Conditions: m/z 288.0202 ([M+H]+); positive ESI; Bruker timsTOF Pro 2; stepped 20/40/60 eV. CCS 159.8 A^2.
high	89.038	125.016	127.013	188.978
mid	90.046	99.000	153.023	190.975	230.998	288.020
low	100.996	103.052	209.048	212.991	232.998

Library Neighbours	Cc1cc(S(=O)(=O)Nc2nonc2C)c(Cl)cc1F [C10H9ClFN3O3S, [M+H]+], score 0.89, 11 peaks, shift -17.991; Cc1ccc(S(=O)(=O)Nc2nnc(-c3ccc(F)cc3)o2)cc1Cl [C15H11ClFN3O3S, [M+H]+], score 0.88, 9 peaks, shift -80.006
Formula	C10H10ClN3O3S
Smiles	Cc1ccc(S(=O)(=O)Nc2nonc2C)cc1Cl
